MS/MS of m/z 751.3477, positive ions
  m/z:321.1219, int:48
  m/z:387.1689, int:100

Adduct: [2M+Na]+. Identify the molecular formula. C22H24N2O3. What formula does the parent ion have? C44H48N4NaO6+. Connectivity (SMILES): O=C(CN1C(=O)C2C3C=CC(C3)C2C1=O)NCC1(c2ccccc2)CCC1. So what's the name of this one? 2-{3,5-dioxo-4-azatricyclo[5.2.1.0,2,6]dec-8-en-4-yl}-N-[(1-phenylcyclobutyl)methyl]acetamide. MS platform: Bruker timsTOF Pro 2. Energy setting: 40 eV. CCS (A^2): 274.4.
